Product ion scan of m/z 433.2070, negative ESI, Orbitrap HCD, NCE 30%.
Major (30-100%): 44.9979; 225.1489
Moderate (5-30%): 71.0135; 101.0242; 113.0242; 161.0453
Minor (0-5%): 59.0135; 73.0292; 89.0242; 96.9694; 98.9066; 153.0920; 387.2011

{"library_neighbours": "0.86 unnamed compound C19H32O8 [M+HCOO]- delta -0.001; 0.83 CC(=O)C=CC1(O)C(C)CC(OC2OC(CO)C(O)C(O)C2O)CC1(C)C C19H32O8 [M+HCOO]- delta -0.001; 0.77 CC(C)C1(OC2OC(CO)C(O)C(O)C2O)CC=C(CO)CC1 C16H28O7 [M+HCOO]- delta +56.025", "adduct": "[M+HCOO]-", "formula": "C19H32O8", "diagnostic_ions": "113.0242 = hexuronic-acid or hexose ring fragment, 59.0135 = acetate or sugar cross-ring ion", "smiles": "CC(C=CC1(O)C(C)CC(=O)CC1(C)C)OC1OC(CO)C(O)C(O)C1O", "name": "Dihydroroseoside"}
